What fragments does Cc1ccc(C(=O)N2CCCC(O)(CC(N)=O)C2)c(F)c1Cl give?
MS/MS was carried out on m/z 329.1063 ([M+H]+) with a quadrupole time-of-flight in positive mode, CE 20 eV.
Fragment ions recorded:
329.107 (36, C15H19ClFN2O3+), 312.080 (3, C15H16ClFNO3+), 311.096 (82, C15H17ClFN2O2+), 294.070 (100, C15H14ClFNO2+), 266.075 (38, C14H14ClFNO+), 171.001 (50, C8H5ClFO+), 141.104 (6, C7H13N2O+), 124.077 (4), 112.076 (2, C6H10NO+)
Collision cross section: 171.0
